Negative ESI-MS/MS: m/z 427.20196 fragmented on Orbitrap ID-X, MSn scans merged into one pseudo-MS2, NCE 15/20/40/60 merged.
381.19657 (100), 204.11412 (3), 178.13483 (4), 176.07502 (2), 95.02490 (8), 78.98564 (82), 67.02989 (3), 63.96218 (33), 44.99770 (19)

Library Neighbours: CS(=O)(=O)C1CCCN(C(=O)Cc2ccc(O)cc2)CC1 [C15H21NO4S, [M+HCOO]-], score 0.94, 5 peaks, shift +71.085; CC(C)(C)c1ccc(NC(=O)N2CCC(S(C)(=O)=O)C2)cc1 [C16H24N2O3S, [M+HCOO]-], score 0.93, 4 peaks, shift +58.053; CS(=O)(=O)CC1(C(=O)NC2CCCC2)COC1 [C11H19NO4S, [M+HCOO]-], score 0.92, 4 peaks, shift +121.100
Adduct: [M+HCOO]-
Formula: C18H30N4O3S
Fragments: 381.19657 C18H29N4O3S-; 178.13483 C10H16N3-; 78.98564 CH3O2S-; 67.02989 C3H3N2-; 63.96218 O2S-
Groups: sulfone, urea, piperidine, pyrazole
Smiles: Cn1cc(NC(=O)N2CCCC(CS(C)(=O)=O)C2)c(C2CCCCC2)n1
